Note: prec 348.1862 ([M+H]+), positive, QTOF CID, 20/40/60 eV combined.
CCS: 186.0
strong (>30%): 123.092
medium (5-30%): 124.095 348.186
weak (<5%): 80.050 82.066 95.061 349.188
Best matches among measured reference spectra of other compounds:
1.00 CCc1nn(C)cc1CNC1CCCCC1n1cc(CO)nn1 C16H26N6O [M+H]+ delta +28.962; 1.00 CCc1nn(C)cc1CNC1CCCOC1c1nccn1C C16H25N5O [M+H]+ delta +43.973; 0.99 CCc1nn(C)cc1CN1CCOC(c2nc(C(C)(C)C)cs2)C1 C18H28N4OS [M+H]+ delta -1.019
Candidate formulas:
C12H20F3N9 (-1.3 ppm), C18H31Cl2NO (+1.9 ppm), C17H25N5OS (+2.7 ppm), C14H23F2N5O3 (+5.8 ppm), C14H29N5OS2 (-7.0 ppm); 34 CHNOPSFCl formulas within 10 ppm
So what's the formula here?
C17H25N5OS
What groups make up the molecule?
amide, tertiary amine, pyrrolidine, pyrazole, thiazole
Structure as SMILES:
CCc1nn(C)cc1CN1CCC(NC(C)=O)(c2nc(C)cs2)C1
Name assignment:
N-{1-[(3-ethyl-1-methyl-1H-pyrazol-4-yl)methyl]-3-(4-methyl-1,3-thiazol-2-yl)pyrrolidin-3-yl}acetamide
